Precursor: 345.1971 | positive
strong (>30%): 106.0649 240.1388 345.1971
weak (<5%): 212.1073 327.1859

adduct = [M+H]+
formula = C23H24N2O
precursor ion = C23H25N2O+
neutral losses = H2O (water) to 327.1859
rdbe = 13
smiles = c1cccnc1CCC(C)(CCc1ccccn1)C(=O)c1ccccc1
instrument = Orbitrap ID-X
collision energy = 20% (normalized)
